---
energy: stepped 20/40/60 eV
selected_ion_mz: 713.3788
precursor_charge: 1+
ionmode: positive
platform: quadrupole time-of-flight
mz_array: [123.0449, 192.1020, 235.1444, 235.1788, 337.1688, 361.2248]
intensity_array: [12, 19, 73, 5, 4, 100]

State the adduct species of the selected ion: [2M+H]+. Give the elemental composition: C19H24N4O3. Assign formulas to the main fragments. 123.0449 C7H7O2+. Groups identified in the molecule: amide; tertiary amine; benzene ring; pyrrolidine. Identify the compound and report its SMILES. Cc1noc(COC2CN(C(=O)C3CCCN3Cc3ccccc3)C2)n1. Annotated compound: 5-({[1-(1-benzylpyrrolidine-2-carbonyl)azetidin-3-yl]oxy}methyl)-3-methyl-1,2,4-oxadiazole.
